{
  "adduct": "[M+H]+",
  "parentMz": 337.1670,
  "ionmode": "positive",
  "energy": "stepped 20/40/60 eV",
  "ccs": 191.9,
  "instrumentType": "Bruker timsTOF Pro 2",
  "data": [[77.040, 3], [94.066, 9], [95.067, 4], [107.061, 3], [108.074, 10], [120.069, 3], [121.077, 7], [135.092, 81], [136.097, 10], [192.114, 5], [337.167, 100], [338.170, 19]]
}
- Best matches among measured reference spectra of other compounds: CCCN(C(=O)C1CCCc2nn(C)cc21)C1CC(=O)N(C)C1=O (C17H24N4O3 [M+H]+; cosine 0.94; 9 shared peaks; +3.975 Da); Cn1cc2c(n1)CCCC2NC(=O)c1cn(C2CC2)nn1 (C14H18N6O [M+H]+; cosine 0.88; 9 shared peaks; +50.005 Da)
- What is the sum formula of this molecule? C19H20N4O2
- What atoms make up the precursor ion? C19H21N4O2+
- What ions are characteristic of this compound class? 77.040 = phenyl
- Functional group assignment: amide, nitrile, benzene ring, pyrazole
- Identify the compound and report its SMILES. Cn1cc2c(n1)CCCC2C(=O)N1CC(Oc2ccc(C#N)cc2)C1
